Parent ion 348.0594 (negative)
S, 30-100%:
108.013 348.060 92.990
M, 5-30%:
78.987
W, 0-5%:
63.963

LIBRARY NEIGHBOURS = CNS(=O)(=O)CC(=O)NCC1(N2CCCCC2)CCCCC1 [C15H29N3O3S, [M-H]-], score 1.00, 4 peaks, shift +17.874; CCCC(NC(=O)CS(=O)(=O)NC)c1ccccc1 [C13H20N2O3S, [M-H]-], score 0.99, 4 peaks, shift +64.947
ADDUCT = [M-H]-
FORMULA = C13H17ClFN3O3S
FRAGMENTS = 108.013 C2H6NO2S-; 78.987 CH3O2S-
SMILES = c1c(N2CCC(NC(=O)CS(=O)(=O)NC)C2)ccc(F)c1Cl
INSTRUMENT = Bruker timsTOF Pro 2
COLLISION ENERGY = stepped 20/40/60 eV
CCS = 178.7
